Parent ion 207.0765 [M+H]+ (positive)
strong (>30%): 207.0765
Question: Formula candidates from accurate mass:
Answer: C10H10N2O3 (+0.4 ppm), C8H12F2N2S (+1.4 ppm), C5H11ClN6O (+4.5 ppm)
Question: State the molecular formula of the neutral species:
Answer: C10H10N2O3
Question: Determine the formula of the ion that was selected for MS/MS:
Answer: C10H11N2O3+
Question: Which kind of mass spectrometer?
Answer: Orbitrap ID-X
Question: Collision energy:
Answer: NCE 20%
